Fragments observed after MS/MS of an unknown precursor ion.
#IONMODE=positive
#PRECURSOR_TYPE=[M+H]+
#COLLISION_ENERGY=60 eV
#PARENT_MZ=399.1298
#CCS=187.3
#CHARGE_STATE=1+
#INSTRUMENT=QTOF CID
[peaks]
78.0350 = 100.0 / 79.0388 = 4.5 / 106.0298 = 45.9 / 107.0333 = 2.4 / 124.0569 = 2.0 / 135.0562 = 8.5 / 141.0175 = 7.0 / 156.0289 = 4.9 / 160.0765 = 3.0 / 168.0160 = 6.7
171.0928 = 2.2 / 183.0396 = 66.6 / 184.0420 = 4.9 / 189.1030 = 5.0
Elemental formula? C20H19FN4O2S. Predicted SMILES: Cc1c(F)ccc2sc(NC(=O)C3CCN(C(=O)c4ccccn4)CC3)nc12.
